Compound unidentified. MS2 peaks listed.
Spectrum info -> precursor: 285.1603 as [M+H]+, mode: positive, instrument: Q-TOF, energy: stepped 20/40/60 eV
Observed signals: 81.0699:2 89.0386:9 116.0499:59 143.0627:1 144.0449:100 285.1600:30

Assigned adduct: [M+H]+. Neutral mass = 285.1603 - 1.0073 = 284.1530 Da.
23 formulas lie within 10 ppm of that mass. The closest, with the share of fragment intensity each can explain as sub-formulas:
C8H22FN6O2P +1.5 ppm, 60%
C17H20N2O2 +1.9 ppm, 100%
C12H21ClN6 +4.9 ppm, 65%
Given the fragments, C17H20N2O2 is the most plausible formula (+1.9 ppm; RDBE 9).
Key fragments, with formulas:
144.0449 C9H6NO+, loss of C8H15NO
116.0499 C8H6N+, loss of C9H15NO2
Fragment-to-structure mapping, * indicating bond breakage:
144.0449 *C(=O)c1ccc2cc[nH]c2c1
116.0499 *c1ccc2cc[nH]c2c1
Output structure O=C(c1ccc2cc[nH]c2c1)N1CCOC2CCCCC21, formula C17H20N2O2.
